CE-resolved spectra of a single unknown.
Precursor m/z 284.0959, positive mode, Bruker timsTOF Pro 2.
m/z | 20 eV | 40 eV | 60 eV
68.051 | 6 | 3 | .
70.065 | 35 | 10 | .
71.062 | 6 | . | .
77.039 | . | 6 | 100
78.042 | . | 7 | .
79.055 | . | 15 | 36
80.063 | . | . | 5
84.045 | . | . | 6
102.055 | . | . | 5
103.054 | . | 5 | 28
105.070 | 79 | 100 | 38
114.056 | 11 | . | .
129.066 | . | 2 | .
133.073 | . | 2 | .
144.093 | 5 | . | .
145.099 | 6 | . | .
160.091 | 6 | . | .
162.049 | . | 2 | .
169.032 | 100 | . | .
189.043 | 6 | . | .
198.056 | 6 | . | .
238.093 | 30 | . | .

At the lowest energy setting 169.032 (C8H9O2S+) is the base peak; at the highest, 77.039 (C6H5+) is.
adduct: [M+H]+
formula: C13H17NO4S
smiles: C=CCN(CC(=O)O)S(=O)(=O)c1ccc(C)c(C)c1
